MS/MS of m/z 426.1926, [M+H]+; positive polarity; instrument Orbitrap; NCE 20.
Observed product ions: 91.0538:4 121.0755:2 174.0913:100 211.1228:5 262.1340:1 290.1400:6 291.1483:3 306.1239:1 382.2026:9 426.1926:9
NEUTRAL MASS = 425.1870
PRECURSOR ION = C24H29ClN3O2+
FRAGMENTS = 382.2026 C23H29ClN3+; 211.1228 C14H15N2+; 174.0913 C11H12NO+; 91.0538 C7H7+
FORMULA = C24H28ClN3O2
RDBE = 12
SMILES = C1(C(=O)NCc2ccccc2Cl)CCN(Cc2cn(C)c3ccc(OC)cc23)CC1
NAME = N-[(2-CHLOROPHENYL)METHYL]-1-[(5-METHOXY-1-METHYL-1H-INDOL-3-YL)METHYL]PIPERIDINE-4-CARBOXAMIDE
